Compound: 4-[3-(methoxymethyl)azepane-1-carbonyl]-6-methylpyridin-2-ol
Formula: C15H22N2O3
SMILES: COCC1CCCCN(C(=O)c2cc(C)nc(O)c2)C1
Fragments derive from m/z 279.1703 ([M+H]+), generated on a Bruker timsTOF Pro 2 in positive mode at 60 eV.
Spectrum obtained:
s (above 30% of base peak): m/z 109.053 [C6H7NO+]; 108.045 [C6H6NO+]; 80.050 [C5H6N+]
m (5-30%): m/z 165.067 [C8H9N2O2+]; 136.040 [C7H6NO2+]; 122.061 [C7H8NO+]; 110.097 [C7H12N+]; 110.060 [C6H8NO+]; 94.065 [C6H8N+]; 92.050 [C6H6N+]; 91.042 [C6H5N+]; 77.039 [C6H5+]
w (below 5%): m/z 177.067 [C9H9N2O2+]; 91.055 [C7H7+]; 90.035 [C6H4N+]; 79.055 [C6H7+]
Collision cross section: 166.3
